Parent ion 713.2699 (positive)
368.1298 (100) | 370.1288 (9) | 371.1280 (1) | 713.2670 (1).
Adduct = [2M+Na]+
Neutral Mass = 345.1399
Formula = C19H23NO3S
Fragments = 368.1298 C19H23NNaO3S+
Instrument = Bruker timsTOF Pro 2
Collision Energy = 20 eV
Ccs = 260.0
